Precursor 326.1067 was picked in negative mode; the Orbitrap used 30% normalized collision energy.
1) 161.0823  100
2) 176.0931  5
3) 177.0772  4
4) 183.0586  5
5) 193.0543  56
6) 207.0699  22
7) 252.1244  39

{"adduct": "[M-H]-", "formula": "C16H17N5OS", "fragments": "207.0699 C9H11N4S-; 193.0543 C8H9N4S-; 161.0823 C8H9N4-", "smiles": "CC(C)c1nnc2ccc(SCC(=O)Nc3ccccc3)nn12"}
